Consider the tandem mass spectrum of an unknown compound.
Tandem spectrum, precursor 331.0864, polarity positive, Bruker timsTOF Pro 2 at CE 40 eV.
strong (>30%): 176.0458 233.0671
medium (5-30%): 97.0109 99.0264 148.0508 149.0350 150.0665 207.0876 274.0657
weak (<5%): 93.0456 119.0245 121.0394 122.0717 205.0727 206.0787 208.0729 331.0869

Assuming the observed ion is [M+H]+, M is 331.0864 - 1.0073 = 330.0791 Da.
84 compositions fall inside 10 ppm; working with C15H14N4O3S (+1.4 ppm; RDBE 11).
Fragment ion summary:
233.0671 C10H9N4O3+, loss of C5H6S
207.0876 C9H11N4O2+, loss of C6H4OS
176.0458 C8H6N3O2+, loss of C7H9NOS
150.0665 C7H8N3O+, loss of C8H7NO2S
148.0508 C7H6N3O+, loss of C8H9NO2S
99.0264 C5H7S+, loss of C10H8N4O3
97.0109 C5H5S+, loss of C10H10N4O3
Fragment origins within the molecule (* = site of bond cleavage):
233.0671 *C(=O)Nc1cnc2c(c1)c(=O)n(C)c(=O)n2C
207.0876 *Nc1cnc2c(c1)c(=O)n(C)c(=O)n2C
99.0264 *Cc1cccs1
97.0109 *Cc1cccs1
Conclusion: N-{1,3-dimethyl-2,4-dioxo-1H,2H,3H,4H-pyrido[2,3-d]pyrimidin-6-yl}-2-(thiophen-2-yl)acetamide, C15H14N4O3S, Cn1c(=O)c2cc(NC(=O)Cc3cccs3)cnc2n(C)c1=O.
